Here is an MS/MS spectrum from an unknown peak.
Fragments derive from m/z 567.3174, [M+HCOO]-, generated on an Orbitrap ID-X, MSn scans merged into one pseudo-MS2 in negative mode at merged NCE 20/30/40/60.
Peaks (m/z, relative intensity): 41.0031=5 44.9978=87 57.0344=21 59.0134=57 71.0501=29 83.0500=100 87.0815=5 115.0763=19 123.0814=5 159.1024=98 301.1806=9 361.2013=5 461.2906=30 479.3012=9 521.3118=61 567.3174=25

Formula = C29H46O8
Name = 2-O-Acetyl-20-hydroxyecdysone
Smiles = CC(=O)OC1CC2(C)C(CC1O)C(=O)C=C1C2CCC2(C)C(C(C)(O)C(O)CCC(C)(C)O)CCC12O
Reported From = Rhaponticum carthamoides
